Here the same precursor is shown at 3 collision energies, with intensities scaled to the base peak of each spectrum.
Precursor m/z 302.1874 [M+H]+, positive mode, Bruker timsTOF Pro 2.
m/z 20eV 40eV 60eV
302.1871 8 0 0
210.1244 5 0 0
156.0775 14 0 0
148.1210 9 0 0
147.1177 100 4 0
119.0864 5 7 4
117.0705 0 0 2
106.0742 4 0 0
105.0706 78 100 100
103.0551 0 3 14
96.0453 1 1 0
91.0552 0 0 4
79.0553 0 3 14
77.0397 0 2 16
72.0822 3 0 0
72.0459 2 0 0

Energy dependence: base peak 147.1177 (C11H15+) at low CE -> 105.0706 (C8H9+) at high CE.
Q: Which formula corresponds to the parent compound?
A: C17H23N3O2
Q: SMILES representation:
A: Cc1cc(CNC(=O)NC(c2ccccc2C)C(C)C)on1
